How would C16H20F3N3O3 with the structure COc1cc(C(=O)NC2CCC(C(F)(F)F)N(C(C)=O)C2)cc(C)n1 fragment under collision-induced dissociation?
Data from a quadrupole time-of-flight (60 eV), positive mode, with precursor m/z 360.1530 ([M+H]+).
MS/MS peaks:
ABUNDANT: [122.061; 135.056; 152.067; 167.082]
LESS ABUNDANT: [80.050; 81.034; 85.046; 91.039; 92.050; 107.061; 108.045; 123.068; 124.038; 132.063; 149.072; 150.056]
CCS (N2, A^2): 181.4
